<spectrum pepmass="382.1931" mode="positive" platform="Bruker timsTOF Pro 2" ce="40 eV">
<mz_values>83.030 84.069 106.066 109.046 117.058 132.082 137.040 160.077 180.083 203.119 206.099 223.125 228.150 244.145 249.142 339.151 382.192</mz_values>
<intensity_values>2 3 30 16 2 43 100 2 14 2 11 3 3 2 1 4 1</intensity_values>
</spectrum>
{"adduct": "[M+H]+", "formula": "C22H24FN3O2", "groups": "amide; lactam; tertiary amine; benzene ring; piperazine; aryl fluoride", "smiles": "Cc1ccc(C(=O)N2CCN(C3CCc4ccccc4NC3=O)CC2)cc1F", "name": "3-[4-(3-fluoro-4-methylbenzoyl)piperazin-1-yl]-2,3,4,5-tetrahydro-1H-1-benzazepin-2-one"}
